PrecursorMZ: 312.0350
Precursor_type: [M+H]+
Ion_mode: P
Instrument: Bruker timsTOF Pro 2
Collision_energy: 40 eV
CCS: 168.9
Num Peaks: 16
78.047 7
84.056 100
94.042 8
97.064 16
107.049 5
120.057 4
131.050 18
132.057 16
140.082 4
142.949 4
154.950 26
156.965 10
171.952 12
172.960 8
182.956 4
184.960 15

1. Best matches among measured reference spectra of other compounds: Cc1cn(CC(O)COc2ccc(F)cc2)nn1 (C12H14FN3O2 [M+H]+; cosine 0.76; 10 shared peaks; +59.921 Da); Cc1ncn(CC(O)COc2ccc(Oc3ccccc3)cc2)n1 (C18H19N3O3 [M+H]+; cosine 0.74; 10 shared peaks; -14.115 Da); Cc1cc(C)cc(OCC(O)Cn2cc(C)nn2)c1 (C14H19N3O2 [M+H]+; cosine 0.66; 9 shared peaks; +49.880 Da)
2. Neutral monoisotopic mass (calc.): 311.0269
3. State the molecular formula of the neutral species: C12H14BrN3O2
4. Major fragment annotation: 154.950 C6H4Br+; 131.050 C9H7O+; 84.056 C3H6N3+
5. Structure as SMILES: Cc1cn(CC(O)COc2ccc(Br)cc2)nn1
